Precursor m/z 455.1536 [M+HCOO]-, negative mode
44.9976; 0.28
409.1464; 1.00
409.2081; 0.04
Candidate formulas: C22H20F2N4O2 (-0.1 ppm), C10H29ClFN8O2PS (+2.3 ppm), C13H26ClF3N4O5 (+2.5 ppm), C25H27FS2 (+3.8 ppm), C17H28F6S2 (+4.2 ppm); 79 CHNOPSFCl formulas within 5 ppm
Suggest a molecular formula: C22H20F2N4O2
Which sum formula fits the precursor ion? C23H21F2N4O4-
What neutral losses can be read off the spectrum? CH2O2 (formic acid from the adduct) to 409.1464
How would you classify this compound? Diazines / Pyrimidines and pyrimidine derivatives
Proposed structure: c1(F)ccc(CNC(=O)c2cc(C(=O)NCc3ccc(F)c(C)c3)ncn2)cc1C
MS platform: Orbitrap ID-X
Energy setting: NCE 15%
